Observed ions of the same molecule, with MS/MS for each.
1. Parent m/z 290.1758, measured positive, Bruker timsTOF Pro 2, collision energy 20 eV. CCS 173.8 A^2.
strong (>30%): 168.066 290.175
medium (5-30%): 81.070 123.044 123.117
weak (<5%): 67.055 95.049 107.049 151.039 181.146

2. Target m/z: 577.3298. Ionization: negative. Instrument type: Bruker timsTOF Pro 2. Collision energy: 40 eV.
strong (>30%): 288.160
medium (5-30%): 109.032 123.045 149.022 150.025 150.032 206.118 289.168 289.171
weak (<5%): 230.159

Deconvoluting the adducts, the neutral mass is 289.1685 from 290.1758 as [M+H]+; 289.1685 from 577.3298 as [2M-H]-.
- What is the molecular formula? C17H23NO3
- Annotate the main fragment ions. from the [M+H]+ precursor, 168.066 C8H10NO3+; 151.039 C8H7O3+; 123.117 C9H15+; 123.044 C7H7O2+; 81.070 C6H9+
- Best-matching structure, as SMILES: CC(NC(=O)COc1ccccc1O)C1CC2CCC1C2
